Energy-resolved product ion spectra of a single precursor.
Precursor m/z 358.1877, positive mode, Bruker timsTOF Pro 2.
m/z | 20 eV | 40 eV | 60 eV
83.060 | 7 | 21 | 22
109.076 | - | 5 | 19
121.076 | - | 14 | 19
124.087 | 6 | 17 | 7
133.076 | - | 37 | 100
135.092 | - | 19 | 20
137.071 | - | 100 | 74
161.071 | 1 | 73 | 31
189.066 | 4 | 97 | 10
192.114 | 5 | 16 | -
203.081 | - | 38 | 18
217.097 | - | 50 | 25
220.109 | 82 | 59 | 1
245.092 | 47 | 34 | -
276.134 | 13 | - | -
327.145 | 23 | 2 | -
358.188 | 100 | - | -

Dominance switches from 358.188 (C18H24N5O3+) to 133.076 (C8H9N2+) across the collision energy range.
Ion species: [M+H]+. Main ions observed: 327.145 C17H19N4O3+; 276.134 C14H18N3O3+; 245.092 C13H13N2O3+; 220.109 C11H14N3O2+; 217.097 C12H13N2O2+; 203.081 C11H11N2O2+; 192.114 C10H14N3O+; 189.066 C10H9N2O2+. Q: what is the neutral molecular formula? C18H23N5O3. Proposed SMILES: COc1ccc(N(C)C(=O)C2CCC(=O)N(C)C2c2nccn2C)cn1. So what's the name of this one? (2S,3S)-N-(6-methoxypyridin-3-yl)-N,1-dimethyl-2-(1-methyl-1H-imidazol-2-yl)-6-oxopiperidine-3-carboxamide.
